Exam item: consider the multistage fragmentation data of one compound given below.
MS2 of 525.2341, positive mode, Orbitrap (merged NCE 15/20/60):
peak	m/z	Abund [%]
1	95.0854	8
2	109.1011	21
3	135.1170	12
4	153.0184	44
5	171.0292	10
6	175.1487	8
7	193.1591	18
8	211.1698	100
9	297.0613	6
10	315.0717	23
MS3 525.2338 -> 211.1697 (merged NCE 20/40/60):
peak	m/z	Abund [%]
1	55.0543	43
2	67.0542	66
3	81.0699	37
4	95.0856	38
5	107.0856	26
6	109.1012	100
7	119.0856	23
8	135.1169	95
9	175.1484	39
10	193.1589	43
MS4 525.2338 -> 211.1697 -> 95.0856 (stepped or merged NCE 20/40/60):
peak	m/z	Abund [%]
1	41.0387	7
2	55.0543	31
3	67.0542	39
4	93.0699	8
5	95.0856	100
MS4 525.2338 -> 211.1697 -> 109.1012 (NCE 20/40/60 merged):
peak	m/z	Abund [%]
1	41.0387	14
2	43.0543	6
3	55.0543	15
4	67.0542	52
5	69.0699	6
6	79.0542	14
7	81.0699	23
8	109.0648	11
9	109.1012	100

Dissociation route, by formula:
C26H37O11+ -(C13H14O9)-> C13H23O2+ -(C6H12O2)-> C7H11+
C26H37O11+ -(C13H14O9)-> C13H23O2+ -(C5H10O2)-> C8H13+
Ionization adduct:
[M+H]+
Candidate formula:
C26H36O11
Structure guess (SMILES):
CC1=CC(=O)CC(C)(C)C1CCC(C)OC1OC(COC(=O)c2cc(O)c(O)c(O)c2)C(O)C(O)C1O
